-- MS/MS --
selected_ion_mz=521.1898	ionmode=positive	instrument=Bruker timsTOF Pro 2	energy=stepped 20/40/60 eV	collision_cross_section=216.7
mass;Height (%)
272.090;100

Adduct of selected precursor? [2M+Na]+. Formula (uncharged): C13H15NO4. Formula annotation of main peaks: 272.090 C13H15NNaO4+. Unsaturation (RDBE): 7. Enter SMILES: C(=O)(O)C1CC(=O)N(c2ccccc2OCC)C1. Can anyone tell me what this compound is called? 1-(2-ethoxyphenyl)-5-oxopyrrolidine-3-carboxylic acid.
